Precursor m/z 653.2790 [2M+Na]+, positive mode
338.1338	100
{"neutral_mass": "315.1446", "formula": "C16H20F3NO2", "fragments": "338.1338 C16H20F3NNaO2+", "rdbe": "6", "instrument": "Bruker timsTOF Pro 2", "collision_energy": "60 eV", "ccs": "245.3"}
